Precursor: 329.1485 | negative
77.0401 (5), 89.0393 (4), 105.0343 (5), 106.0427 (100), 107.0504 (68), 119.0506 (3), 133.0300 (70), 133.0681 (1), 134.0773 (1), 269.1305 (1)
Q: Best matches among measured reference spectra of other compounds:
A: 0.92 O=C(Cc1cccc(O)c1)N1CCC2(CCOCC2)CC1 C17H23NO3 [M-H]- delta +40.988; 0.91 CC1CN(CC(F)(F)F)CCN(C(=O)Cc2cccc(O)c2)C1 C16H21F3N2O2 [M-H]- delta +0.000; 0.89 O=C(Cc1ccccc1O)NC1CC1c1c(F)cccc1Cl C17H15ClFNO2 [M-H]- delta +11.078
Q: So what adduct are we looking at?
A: [M-H]-
Q: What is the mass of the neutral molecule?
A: 330.1555
Q: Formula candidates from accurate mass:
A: C16H21F3N2O2 (+0.8 ppm), C11H24F2N4O3S (+6.2 ppm), C12H17F3N8 (+8.9 ppm); 45 CHNOPSFCl formulas within 10 ppm
Q: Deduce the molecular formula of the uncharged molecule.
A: C16H21F3N2O2
Q: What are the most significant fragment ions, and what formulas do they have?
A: 133.0300 C8H5O2-; 107.0504 C7H7O-; 106.0427 C7H6O-; 105.0343 C7H5O-; 77.0401 C6H5-
Q: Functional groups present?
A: amide; phenol; tertiary amine; benzene ring; piperazine; trifluoromethyl
Q: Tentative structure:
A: CC1(C)CN(CC(F)(F)F)CCN1C(=O)Cc1cccc(O)c1
Q: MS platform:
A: Bruker timsTOF Pro 2
Q: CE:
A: 60 eV
Q: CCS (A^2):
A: 175.7
